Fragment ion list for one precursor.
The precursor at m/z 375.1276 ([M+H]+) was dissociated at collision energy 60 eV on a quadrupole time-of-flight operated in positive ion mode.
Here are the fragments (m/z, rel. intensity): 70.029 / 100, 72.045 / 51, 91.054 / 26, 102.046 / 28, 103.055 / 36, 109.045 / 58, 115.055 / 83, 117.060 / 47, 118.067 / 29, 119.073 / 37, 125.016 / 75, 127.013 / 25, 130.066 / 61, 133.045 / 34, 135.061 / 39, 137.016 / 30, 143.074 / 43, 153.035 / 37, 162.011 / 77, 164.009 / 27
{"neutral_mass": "374.1197", "precursor_ion": "C20H21ClFN2O2+", "fragments": "135.061 C9H8F+; 130.066 C9H8N+; 109.045 C7H6F+; 72.045 C3H6NO+; 70.029 C3H4NO+", "diagnostic_ions": "109.045 = fluorobenzyl; 91.054 = benzyl/tropylium", "formula": "C20H20ClFN2O2", "rdbe": "11", "groups": "urea; benzene ring; morpholine; aryl fluoride; aryl chloride", "name": "2-(4-chlorophenyl)-N-[2-(3-fluorophenyl)cyclopropyl]morpholine-4-carboxamide", "smiles": "O=C(NC1CC1c1cccc(F)c1)N1CCOC(c2ccc(Cl)cc2)C1"}
